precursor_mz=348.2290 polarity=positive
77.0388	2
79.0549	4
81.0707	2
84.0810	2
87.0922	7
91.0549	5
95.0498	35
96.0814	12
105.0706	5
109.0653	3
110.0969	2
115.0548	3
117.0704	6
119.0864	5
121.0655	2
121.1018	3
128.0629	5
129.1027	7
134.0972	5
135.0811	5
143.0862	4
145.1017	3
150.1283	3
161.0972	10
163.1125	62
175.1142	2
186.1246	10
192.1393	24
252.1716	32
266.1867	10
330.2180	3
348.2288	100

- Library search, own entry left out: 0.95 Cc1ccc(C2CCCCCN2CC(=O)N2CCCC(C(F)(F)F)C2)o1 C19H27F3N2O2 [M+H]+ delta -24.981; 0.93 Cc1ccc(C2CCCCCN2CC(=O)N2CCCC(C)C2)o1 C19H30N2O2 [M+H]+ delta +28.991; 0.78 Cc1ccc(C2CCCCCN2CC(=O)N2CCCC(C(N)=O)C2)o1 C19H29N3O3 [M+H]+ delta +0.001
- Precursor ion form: [M+H]+
- Neutral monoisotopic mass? 347.2209
- What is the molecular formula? C19H29N3O3
- What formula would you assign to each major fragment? 252.1716 C13H22N3O2+, 192.1393 C12H18NO+, 163.1125 C11H15O+, 96.0814 C6H10N+, 95.0498 C6H7O+
- Which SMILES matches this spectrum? CC(=O)N1CCN(C(=O)CN2CCCCCC2c2ccc(C)o2)CC1
- Assigned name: 1-(4-acetylpiperazin-1-yl)-2-[2-(5-methylfuran-2-yl)azepan-1-yl]ethan-1-one
- Instrument: Bruker timsTOF Pro 2
- Energy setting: 20/40/60 eV combined
- CCS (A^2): 181.0
